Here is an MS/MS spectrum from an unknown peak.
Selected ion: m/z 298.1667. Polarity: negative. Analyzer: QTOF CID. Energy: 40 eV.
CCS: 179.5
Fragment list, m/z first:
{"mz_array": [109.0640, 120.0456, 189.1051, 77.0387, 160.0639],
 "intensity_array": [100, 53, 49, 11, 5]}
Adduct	[M-H]-
Formula	C16H21N5O
Smiles	CCc1nc(CN2CCN(C(=O)c3ccccc3)CC2)n[nH]1
